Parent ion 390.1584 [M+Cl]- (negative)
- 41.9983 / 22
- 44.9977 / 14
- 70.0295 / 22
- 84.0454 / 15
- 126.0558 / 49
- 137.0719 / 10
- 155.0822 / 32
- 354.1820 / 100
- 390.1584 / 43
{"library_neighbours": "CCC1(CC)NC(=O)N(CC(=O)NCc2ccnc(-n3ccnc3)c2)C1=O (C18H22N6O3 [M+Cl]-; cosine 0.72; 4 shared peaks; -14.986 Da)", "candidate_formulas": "C10H23F2N9O3 (-0.5 ppm), C14H26N7O2P (+1.2 ppm), C20H25N3O3 (-1.7 ppm), C15H34ClN3S2 (+2.1 ppm), C17H26FN3O4 (-4.9 ppm); 21 CHNOPSFCl formulas within 5 ppm", "formula": "C20H25N3O3", "fragments": "354.1820 C20H24N3O3-, 155.0822 C7H11N2O2-, 137.0719 C7H9N2O-, 126.0558 C6H8NO2-, 84.0454 C4H6NO-, 70.0295 C3H4NO-, 41.9983 CNO-", "neutral_losses": "ClH (hydrogen chloride) to 354.1820", "diagnostic_ions": "41.9983 = cyanate", "smiles": "CC1(C(=O)NC2CC(=O)N(C3CC3c3ccccc3)C2)CCC(=O)NC1", "instrument": "Orbitrap ID-X, MSn scans merged into one pseudo-MS2", "collision_energy": "NCE 20/30/40/60 merged"}
